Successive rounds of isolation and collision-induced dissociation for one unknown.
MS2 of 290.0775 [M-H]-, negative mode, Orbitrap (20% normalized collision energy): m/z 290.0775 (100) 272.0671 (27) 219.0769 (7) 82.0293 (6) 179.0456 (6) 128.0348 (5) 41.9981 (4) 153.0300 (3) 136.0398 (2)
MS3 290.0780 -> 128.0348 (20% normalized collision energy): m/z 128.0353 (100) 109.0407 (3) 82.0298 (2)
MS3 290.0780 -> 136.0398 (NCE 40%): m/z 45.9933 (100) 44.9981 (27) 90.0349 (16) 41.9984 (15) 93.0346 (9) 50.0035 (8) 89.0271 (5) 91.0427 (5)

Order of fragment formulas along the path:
C13H12N3O5- -(C6H6N2O3)-> C7H6NO2-
formula: C13H13N3O5
smiles: Cc1c(C(=O)NC2CCC(=O)NC2=O)cccc1[N+](=O)[O-]
